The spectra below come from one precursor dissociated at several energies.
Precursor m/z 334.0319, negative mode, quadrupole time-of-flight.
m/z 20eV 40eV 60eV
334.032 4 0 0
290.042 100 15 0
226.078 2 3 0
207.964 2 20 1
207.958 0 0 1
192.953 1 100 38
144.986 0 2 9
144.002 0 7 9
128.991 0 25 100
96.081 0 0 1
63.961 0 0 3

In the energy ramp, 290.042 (C12H14ClFNO2S-) starts as the base peak and 128.991 (C6H3ClF-) ends as it.
1. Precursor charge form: [M-H]-
2. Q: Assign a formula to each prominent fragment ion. 290.042 C12H14ClFNO2S-, 207.964 C6H4ClFNO2S-, 192.953 C6H3ClFO2S-, 128.991 C6H3ClF-
3. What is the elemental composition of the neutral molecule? C13H15ClFNO4S
4. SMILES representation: CCC1C(C(=O)O)CCN1S(=O)(=O)c1cc(F)cc(Cl)c1
